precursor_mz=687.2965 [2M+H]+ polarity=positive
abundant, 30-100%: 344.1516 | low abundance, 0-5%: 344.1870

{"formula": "C17H18FN5O2", "fragments": "344.1516 C17H19FN5O2+", "instrument": "Bruker timsTOF Pro 2", "collision_energy": "20 eV", "ccs": "245.5"}
